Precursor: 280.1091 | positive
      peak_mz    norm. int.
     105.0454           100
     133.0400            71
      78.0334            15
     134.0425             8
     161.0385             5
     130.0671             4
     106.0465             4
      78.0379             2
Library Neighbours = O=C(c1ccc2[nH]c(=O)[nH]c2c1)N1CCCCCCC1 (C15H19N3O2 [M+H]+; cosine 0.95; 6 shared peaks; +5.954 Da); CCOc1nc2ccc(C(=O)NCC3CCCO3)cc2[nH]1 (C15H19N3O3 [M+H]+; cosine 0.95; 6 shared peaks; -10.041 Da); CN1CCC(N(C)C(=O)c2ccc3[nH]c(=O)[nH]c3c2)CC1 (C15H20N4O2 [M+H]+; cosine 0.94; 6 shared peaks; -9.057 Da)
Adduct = [M+H]+
Neutral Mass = 279.1019
Formula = C13H14FN3O3
Fragments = 133.0400 C7H5N2O+, 130.0671 C6H9FNO+, 78.0334 C5H4N+
Smiles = O=C(c1ccc2[nH]c(=O)[nH]c2c1)N1CC(F)CC1CO
Instrument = Bruker timsTOF Pro 2
Collision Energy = 60 eV
Ccs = 235.2
